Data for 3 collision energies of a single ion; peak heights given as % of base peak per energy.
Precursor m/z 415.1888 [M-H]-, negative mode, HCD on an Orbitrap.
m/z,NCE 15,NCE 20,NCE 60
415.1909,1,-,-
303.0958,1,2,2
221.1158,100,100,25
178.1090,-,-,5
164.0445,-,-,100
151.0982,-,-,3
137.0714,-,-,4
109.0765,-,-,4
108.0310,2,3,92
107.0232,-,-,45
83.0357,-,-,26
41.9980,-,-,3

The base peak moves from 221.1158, C9H13N6O-, at the lowest energy to 164.0445, C5H4N6O-, at the highest.
Annotated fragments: 221.1158 C9H13N6O-; 164.0445 C5H4N6O-; 108.0310 C3H2N5-; 107.0232 C3HN5-. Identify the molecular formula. C23H24N6O2. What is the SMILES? CC(C)CC(NC(=O)Cc1ccc(-c2ccccc2)cc1)c1nc(-c2ncn[nH]2)no1.
